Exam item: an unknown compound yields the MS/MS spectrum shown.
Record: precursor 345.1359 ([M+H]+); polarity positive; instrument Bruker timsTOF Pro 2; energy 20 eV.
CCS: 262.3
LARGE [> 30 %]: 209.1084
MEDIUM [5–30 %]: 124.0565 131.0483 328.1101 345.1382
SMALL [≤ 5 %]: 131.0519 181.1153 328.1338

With [M+H]+ as the ion type, we get M = 345.1359 - 1.0073 = 344.1286.
Formula: C17H17FN4O3, +0.5 ppm, RDBE 11 (one of 71 candidates at 10 ppm).
My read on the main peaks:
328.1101 C17H15FN3O3+, loss of ammonia (H3N)
209.1084 C11H14FN2O+, loss of C6H4N2O2
131.0483 C9H7O+, loss of C8H11FN4O2
124.0565 C7H7FN+, loss of C10H11N3O3
Which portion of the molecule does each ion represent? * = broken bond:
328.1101 *C(=O)c1c[nH]c(C(=O)N(C)C2CCN(c3ccccc3F)C2=O)c1
209.1084 *N(C)C1CCN(c2ccccc2F)C1=O
124.0565 *CN(*)c1ccccc1F
Verdict: CN(C(=O)c1cc(C(N)=O)c[nH]1)C1CCN(c2ccccc2F)C1=O (formula C17H17FN4O3).
